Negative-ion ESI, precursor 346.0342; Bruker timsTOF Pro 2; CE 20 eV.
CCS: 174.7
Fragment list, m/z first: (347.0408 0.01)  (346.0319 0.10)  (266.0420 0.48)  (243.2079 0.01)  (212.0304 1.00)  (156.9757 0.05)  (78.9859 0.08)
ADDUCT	[M-H]-
NEUTRAL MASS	347.0417
CANDIDATE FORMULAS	C14H18ClNO3S2 (-0.5 ppm), C11H16ClF2NO5S (+2.6 ppm), C14H13Cl2F2N3O (+3.2 ppm), C15H6ClN9 (-5.7 ppm), C12H15ClFN5S2 (-7.7 ppm); 111 CHNOPSFCl formulas within 10 ppm
FORMULA	C14H18ClNO3S2
PRECURSOR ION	C14H17ClNO3S2-
FRAGMENTS	266.0420 C13H13ClNOS-, 212.0304 C10H11ClNS-, 78.9859 CH3O2S-
RDBE	6
SMILES	CC1CCN(C(=O)CCS(C)(=O)=O)c2cc(Cl)ccc2S1
